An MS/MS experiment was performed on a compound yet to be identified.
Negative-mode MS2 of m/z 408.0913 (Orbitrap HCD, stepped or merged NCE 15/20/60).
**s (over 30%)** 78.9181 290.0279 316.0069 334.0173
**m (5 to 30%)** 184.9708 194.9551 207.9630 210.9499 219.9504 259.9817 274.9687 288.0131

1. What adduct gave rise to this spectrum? [M-H]-
2. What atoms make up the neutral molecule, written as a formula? C18H24BrN3O3
3. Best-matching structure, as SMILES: CC(C)(C)OC(=O)N1C2CCC(C2)C1C(=O)Nc1ccc(Br)cc1N
